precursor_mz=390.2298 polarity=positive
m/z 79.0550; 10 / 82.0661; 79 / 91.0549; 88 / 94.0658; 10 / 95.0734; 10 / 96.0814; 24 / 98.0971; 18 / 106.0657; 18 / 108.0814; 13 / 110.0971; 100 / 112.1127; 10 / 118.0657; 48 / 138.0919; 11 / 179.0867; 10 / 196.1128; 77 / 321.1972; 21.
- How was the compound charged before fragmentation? [M+H]+
- Mass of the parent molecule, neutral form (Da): 389.2216
- Formula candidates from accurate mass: C12H32FN7O4S (+1.2 ppm), C23H27N5O (+2.5 ppm), C15H34F2N3O4P (-7.6 ppm); 45 CHNOPSFCl formulas within 10 ppm
- Which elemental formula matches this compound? C23H27N5O
- Structure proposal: n1nccn1CC1CCN(CC(=O)Nc2ccccc2Cc2ccccc2)CC1
- Instrument: Bruker timsTOF Pro 2
- Collision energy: 60 eV
- Collision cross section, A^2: 193.8
